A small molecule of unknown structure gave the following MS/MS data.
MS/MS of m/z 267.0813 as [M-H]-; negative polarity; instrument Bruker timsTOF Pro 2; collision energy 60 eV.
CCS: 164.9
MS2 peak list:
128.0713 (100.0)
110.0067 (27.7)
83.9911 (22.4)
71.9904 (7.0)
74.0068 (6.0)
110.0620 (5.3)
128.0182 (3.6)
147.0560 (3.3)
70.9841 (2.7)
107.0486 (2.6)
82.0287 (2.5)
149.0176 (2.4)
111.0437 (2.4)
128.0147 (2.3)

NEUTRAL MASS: 268.0882
FORMULA: C12H16N2O3S
SMILES: O=C(CCc1nccs1)NC1CCC(C(=O)O)C1
